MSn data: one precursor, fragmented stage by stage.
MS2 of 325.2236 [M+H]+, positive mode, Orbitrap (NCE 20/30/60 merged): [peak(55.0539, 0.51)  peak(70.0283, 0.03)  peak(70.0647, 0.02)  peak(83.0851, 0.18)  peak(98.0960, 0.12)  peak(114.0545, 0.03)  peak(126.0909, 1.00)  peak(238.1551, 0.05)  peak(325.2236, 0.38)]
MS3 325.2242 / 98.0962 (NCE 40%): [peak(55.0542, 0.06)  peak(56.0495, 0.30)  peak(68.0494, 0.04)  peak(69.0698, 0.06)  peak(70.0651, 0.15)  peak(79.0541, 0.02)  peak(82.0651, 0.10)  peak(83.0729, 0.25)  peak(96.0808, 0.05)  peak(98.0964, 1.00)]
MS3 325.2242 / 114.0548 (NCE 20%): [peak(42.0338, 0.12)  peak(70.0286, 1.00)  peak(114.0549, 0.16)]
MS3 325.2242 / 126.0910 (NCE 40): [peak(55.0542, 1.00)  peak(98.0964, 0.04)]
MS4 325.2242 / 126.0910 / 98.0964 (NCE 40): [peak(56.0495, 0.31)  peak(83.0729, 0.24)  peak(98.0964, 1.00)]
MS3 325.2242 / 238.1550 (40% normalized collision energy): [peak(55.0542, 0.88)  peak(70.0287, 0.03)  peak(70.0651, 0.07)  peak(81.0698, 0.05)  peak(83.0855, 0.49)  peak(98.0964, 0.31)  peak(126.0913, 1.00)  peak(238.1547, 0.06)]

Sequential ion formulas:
C16H29N4O3+, minus C10H17N3O3 gives C6H12N+
C16H29N4O3+, minus C11H21N3O gives C5H8NO2+
C16H29N4O3+, minus C9H17N3O2 gives C7H12NO+, minus CO gives C6H12N+
C16H29N4O3+, minus C4H9NO gives C12H20N3O2+
{"formula": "C16H28N4O3", "smiles": "O=C(N1CCCCCC1)N1CCN(C(=O)N2CCOCC2)CC1"}
